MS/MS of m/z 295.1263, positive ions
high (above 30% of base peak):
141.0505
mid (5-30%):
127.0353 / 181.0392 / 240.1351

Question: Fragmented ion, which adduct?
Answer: [M+H-CH3OH]+
Question: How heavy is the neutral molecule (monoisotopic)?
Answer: 326.1442
Question: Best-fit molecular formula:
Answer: C16H20F2N2O3
Question: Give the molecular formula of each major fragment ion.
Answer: 141.0505 C8H7F2+; 127.0353 C7H5F2+
Question: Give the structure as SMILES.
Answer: COC(=O)N1CCC(NC(=O)CCc2cccc(F)c2F)CC1
Question: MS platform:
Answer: Bruker timsTOF Pro 2
Question: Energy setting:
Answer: 40 eV
Question: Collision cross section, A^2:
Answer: 157.3
